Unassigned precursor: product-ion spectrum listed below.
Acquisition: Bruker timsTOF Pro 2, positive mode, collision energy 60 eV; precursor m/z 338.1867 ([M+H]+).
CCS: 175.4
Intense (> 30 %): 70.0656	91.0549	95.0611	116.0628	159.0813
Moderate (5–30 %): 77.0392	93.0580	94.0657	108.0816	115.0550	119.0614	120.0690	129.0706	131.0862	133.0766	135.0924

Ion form [M+H]+; neutral M computed as 338.1867 - 1.0073 = 337.1794.
Of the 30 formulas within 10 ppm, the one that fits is C20H23N3O2 (+1.2 ppm, RDBE 11).
Explaining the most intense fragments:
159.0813 C11H11O+, loss of C9H13N3O
135.0924 C8H11N2+, loss of C12H13NO2
131.0862 C10H11+, loss of C10H13N3O2
116.0628 C9H8+, loss of C11H16N3O2
115.0550 C9H7+, loss of C11H17N3O2
95.0611 C5H7N2+, loss of C15H17NO2
94.0657 C6H8N+, loss of C14H16N2O2
93.0580 C6H7N+, loss of C14H17N2O2
70.0656 C4H8N+, loss of C16H16N2O2; pyrrolinium (proline/pyrrolidine immonium)
Substructure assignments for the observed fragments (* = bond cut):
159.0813 *Cc1coc2c(C)c(C)ccc12
135.0924 *CCCC(*)c1cnn(C)c1
95.0611 *C(*)c1cnn(C)c1
70.0656 *C1CCCN1*
Assigned: 2-(6,7-dimethyl-1-benzofuran-3-yl)-1-[2-(1-methyl-1H-pyrazol-4-yl)pyrrolidin-1-yl]ethan-1-one / C20H23N3O2 / Cc1ccc2c(CC(=O)N3CCCC3c3cnn(C)c3)coc2c1C
